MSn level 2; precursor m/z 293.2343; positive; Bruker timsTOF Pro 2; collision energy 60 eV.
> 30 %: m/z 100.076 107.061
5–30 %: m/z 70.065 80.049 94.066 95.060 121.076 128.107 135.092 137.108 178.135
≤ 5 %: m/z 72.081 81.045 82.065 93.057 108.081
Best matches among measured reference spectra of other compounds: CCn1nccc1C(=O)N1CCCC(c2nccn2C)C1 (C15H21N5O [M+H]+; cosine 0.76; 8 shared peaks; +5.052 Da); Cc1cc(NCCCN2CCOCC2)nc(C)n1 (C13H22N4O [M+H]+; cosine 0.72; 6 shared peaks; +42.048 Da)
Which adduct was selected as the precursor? [M+H]+
Formula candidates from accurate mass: C16H28N4O (+2.4 ppm), C14H33N2O2P (-3.2 ppm), C13H32N4OS (-9.1 ppm); 7 CHNOPSFCl formulas within 10 ppm
Anyone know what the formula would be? C16H28N4O
Give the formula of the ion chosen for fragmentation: C16H29N4O+
Assign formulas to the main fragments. 135.092 C8H11N2+, 128.107 C7H14NO+, 107.061 C6H7N2+, 100.076 C5H10NO+, 70.065 C4H8N+
Fingerprint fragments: 100.076 = methylene-morpholinium
Best-matching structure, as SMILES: Cn1nccc1C1CCN(CCCN2CCOCC2)CC1
